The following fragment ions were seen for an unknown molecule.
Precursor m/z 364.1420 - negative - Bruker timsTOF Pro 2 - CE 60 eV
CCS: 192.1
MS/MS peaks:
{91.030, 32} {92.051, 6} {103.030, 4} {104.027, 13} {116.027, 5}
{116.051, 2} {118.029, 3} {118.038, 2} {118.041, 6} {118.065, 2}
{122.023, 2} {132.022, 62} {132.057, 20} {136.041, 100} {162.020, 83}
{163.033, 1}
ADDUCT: [M-H]-
NEUTRAL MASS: 365.1488
PRECURSOR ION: C19H18N5O3-
FRAGMENTS: 162.020 C8H4NO3-; 136.041 C7H6NO2-; 132.057 C7H6N3-; 118.041 C6H4N3-; 92.051 C6H6N-
FORMULA: C19H19N5O3
RDBE: 13
GROUPS: amide, nitro, benzene ring, pyridine, piperidine
SMILES: O=C(Cc1ccc([N+](=O)[O-])cc1)N1CCCC(c2nnc3ccccn23)C1
